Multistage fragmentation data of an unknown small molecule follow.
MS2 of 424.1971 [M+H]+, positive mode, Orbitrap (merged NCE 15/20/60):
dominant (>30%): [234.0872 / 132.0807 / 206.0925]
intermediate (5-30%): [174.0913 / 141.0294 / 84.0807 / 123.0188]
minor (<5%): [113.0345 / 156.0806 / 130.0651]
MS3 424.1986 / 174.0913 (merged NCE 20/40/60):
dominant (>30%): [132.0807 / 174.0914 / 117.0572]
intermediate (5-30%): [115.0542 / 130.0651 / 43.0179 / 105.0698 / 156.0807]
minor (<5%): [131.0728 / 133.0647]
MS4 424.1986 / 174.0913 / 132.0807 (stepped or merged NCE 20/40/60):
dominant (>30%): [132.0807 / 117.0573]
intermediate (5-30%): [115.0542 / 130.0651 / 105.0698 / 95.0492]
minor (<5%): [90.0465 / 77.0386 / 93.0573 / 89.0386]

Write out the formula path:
C22H26N5O4+, minus C11H14N4O3 gives C11H12NO+, minus C2H2O gives C9H10N+
{"formula": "C22H25N5O4", "smiles": "CC(=O)N1CCC(NC(=O)C2CCCCN2C(=O)c2ccc(=O)[nH]n2)c2ccccc21"}
